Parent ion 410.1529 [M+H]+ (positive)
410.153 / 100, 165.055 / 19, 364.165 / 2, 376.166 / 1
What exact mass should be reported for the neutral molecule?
409.1460
What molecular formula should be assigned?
C22H23N3O3S
Product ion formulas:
165.055 C9H9O3+
Structure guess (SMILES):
COc1cccc(C(=O)Nc2c3c(nn2-c2cc(C)cc(C)c2)CSC3)c1OC
MS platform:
Orbitrap ID-X
Energy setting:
NCE 20
